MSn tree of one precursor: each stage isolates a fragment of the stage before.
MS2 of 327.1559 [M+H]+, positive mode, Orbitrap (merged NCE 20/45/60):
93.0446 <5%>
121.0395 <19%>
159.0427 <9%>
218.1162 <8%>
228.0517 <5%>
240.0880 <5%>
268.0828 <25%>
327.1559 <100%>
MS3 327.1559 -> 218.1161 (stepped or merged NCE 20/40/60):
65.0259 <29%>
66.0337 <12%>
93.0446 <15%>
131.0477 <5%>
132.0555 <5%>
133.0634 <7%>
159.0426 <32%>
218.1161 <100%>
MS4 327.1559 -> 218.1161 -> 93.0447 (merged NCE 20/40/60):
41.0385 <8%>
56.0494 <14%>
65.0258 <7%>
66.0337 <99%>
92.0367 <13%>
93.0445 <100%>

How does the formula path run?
C16H19N6O2+ -(C5H5N2O)-> C11H14N4O+ -(C6H9N2O)-> C5H5N2+
formula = C16H18N6O2
smiles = n12ccc(-c3nc(C4CC4)no3)cc1nnc2CC(=O)NC(C)C
name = 2-[7-(3-CYCLOPROPYL-1,2,4-OXADIAZOL-5-YL)-[1,2,4]TRIAZOLO[4,3-A]PYRIDIN-3-YL]-N-(PROPAN-2-YL)ACETAMIDE
